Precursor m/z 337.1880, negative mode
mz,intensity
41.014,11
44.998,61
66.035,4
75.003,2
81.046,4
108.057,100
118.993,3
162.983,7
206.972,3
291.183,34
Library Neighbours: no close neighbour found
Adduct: [M+HCOO]-
Neutral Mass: 292.1899
Formula: C15H24N4O2
Neutral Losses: CH2O2 (formic acid from the adduct) to 291.183
Smiles: CC(Cn1cc(C2CC2)nn1)NC(=O)C1(C)CCCOC1
Instrument: Orbitrap ID-X, MSn scans merged into one pseudo-MS2
Collision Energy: merged NCE 15/20/40/60
